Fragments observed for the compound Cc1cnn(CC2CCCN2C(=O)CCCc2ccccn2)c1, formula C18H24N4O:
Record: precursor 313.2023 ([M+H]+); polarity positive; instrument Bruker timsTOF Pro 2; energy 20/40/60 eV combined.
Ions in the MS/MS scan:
* 148.0765[1.000]
* 120.0812[0.577]
* 138.0919[0.353]
* 84.0808[0.122]
* 92.0495[0.083]
* 313.2026[0.075]
* 231.1496[0.056]
